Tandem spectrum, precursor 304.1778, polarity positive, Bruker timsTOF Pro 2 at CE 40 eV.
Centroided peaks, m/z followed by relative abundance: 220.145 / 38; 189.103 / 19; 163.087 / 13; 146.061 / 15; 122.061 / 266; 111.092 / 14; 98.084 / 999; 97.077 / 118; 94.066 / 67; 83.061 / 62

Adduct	[M+H]+
Formula	C15H21N5O2
Groups	phenol; tertiary amine; pyridine; piperazine
Smiles	Cc1ccc(O)c(CN2CCN(C)C(c3nc(C)no3)C2)n1
Name	6-methyl-2-{[4-methyl-3-(3-methyl-1,2,4-oxadiazol-5-yl)piperazin-1-yl]methyl}pyridin-3-ol
